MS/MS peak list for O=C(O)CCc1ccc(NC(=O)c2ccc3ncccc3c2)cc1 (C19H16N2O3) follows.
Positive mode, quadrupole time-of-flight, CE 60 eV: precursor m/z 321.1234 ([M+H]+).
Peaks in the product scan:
129.057		100
128.050		41
156.045		12
106.065		11
102.047		7
101.039		5
77.039		3
Ion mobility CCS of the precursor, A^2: 173.2
